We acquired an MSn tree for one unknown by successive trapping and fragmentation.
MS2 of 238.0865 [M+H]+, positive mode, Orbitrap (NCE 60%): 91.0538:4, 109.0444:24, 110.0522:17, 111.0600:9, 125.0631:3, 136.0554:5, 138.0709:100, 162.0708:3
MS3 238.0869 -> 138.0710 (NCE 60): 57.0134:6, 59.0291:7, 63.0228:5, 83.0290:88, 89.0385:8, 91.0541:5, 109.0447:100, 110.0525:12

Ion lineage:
C12H13FNO3+ -(C4H4O3)-> C8H9FN+
{"formula": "C12H12FNO3", "smiles": "Cc1cc(N2CC(C(=O)O)CC2=O)ccc1F"}
